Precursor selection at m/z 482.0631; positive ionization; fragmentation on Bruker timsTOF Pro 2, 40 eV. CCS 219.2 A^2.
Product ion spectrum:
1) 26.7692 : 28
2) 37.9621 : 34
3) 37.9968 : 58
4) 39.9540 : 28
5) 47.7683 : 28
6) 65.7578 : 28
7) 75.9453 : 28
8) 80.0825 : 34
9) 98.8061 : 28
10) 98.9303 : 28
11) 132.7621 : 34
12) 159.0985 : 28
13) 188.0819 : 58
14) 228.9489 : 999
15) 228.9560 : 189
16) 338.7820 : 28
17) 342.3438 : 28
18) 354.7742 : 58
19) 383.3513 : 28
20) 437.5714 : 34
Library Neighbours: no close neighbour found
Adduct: [M+H]+
Formula: C21H24BrNO5S
Rdbe: 10
Smiles: CCOc1c(Br)cc(C(=O)N(Cc2ccccc2)C2CCS(=O)(=O)C2)cc1OC
Name: N-benzyl-3-bromo-N-(1,1-dioxo-1lambda6-thiolan-3-yl)-4-ethoxy-5-methoxybenzamide
